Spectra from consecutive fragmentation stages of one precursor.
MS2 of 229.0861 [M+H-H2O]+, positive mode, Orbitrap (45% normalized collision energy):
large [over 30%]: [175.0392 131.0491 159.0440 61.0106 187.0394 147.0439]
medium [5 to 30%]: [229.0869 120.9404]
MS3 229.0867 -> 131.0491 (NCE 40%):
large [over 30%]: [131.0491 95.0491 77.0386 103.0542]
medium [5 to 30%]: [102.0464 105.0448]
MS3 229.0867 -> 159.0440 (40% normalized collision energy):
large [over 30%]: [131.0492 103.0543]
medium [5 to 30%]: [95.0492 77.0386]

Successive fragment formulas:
C14H13O3+ -(C5H6O2)-> C9H7O+
C14H13O3+ -(C4H6O)-> C10H7O2+
formula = C14H14O4
class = Phenylpropanoids and polyketides > Coumarins and derivatives > Pyranocoumarins
smiles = CC1(C)Oc2cc3oc(=O)ccc3cc2CC1O
name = Decursinol
main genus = Angelica
